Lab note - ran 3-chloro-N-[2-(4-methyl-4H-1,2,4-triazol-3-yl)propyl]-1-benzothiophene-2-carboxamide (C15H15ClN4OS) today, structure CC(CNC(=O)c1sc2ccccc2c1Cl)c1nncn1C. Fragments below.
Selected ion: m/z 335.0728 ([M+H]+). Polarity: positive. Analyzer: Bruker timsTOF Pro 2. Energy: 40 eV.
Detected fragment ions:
high (> 30 %): 124.0877; 194.9675
mid (5–30 %): 166.9723
CCS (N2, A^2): 177.2
